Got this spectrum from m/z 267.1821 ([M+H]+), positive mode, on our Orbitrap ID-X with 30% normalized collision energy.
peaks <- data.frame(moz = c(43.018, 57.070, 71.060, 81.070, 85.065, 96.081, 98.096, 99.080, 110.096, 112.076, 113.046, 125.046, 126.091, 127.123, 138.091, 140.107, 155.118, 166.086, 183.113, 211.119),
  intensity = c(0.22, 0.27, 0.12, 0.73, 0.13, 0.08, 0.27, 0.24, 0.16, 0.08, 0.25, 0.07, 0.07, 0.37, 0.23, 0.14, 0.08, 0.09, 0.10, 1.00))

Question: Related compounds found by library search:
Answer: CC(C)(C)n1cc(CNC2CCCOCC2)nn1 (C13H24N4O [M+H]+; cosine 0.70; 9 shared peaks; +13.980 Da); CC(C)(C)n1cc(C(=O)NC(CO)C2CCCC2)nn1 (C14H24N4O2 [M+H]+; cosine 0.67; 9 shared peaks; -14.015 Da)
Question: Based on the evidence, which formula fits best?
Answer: C13H22N4O2
Question: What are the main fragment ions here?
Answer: 211.119 C9H15N4O2+; 98.096 C6H12N+; 81.070 C6H9+
Question: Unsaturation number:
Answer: 5
Question: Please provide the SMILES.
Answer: CC(C)(C)n1cc(C(=O)NCC2CCCCO2)nn1
